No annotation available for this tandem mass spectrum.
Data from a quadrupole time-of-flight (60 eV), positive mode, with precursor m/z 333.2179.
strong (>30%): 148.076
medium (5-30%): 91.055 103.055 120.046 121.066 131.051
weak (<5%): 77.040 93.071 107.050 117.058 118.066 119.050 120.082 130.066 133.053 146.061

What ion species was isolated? [M+H]+. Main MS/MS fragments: 148.076 C9H10NO+; 131.051 C9H7O+; 91.055 C7H7+. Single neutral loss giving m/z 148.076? C10H19NO2. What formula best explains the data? C19H28N2O3. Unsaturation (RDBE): 7. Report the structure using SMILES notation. CC(C)(CNC(=O)C1NCCOc2ccccc21)C1CCOCC1.
